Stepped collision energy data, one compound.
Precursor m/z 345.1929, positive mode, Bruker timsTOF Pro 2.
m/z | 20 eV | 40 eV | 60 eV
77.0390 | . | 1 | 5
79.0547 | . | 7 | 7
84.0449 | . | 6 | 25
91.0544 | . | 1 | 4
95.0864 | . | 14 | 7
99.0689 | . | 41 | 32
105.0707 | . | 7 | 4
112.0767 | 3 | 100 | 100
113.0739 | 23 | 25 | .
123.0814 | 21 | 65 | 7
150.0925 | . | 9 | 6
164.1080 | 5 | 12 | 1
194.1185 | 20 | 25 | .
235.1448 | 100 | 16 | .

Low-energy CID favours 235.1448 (C13H19N2O2+), whereas high-energy CID favours 112.0767 (C6H10NO+).
ADDUCT: [M+H]+
FRAGMENTS: 235.1448 C13H19N2O2+, 194.1185 C11H16NO2+, 164.1080 C10H14NO+, 112.0767 C6H10NO+, 84.0449 C4H6NO+
FORMULA: C18H24N4O3
SMILES: CC1OCCN(Cc2noc3c2CCCC3)C1c1nc(C2CC2)no1
